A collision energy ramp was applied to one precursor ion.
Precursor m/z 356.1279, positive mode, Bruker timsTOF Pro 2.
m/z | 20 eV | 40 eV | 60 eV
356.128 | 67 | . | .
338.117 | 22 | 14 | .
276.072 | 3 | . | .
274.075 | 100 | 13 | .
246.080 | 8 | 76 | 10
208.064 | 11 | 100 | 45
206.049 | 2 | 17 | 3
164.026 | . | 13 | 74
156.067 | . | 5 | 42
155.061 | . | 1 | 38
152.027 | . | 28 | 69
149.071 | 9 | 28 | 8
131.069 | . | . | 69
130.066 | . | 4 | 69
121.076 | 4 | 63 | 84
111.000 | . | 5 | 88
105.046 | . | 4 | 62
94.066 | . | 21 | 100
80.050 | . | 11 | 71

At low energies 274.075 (C14H13ClN3O+) dominates the spectrum; 94.066 (C6H8N+) does so at high energies.
- Which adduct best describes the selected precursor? [M+H]+
- Which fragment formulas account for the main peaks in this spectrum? 338.117 C18H17ClN5+, 274.075 C14H13ClN3O+, 246.080 C13H13ClN3+, 208.064 C10H11ClN3+, 206.049 C10H9ClN3+, 156.067 C10H8N2+, 155.061 C10H7N2+, 149.071 C8H9N2O+
- what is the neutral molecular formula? C18H18ClN5O
- Which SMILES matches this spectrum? Cc1cc(NC(=O)C2CC2c2cnn(C)c2)nn1-c1cccc(Cl)c1
